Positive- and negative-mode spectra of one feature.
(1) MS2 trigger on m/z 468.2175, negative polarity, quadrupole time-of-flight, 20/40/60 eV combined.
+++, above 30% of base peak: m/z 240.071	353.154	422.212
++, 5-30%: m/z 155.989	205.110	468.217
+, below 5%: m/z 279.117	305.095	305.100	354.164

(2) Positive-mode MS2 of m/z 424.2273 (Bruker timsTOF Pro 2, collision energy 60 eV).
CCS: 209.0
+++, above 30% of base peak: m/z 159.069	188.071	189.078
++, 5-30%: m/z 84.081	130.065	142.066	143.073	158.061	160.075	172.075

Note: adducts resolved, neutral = 423.2193 from 468.2175 as [M+HCOO]-, 423.2200 from 424.2273 as [M+H]+.
Molecular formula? C21H33N3O4S
Write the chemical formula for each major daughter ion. from the [M+H]+ precursor, 189.078 C11H11NO2+, 188.071 C11H10NO2+, 159.069 C10H9NO+, 143.073 C10H9N+, 130.065 C9H8N+
Molecule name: N-(2-methylbutan-2-yl)-2-(morpholin-4-yl)-5-(piperidine-1-sulfonyl)benzamide
SMILES: CCC(C)(C)NC(=O)c1cc(S(=O)(=O)N2CCCCC2)ccc1N1CCOCC1
